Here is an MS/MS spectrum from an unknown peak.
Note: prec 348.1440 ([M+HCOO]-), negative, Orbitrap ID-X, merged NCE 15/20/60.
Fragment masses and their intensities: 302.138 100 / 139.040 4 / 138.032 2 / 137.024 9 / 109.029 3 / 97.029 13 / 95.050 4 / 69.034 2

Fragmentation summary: 302.138 C17H20NO4-, 139.040 C7H7O3-, 137.024 C7H5O3-, 95.050 C6H7O-
Annotate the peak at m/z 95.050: C6H7O-
What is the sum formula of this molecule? C17H21NO4
rdbe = 8
Class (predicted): Phenethylamines
What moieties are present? phenol; alcohol; secondary amine; benzene ring
Annotated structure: CC(Cc1ccc(O)cc1)NCC(O)c1cc(O)cc(O)c1
Annotated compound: fenoterol
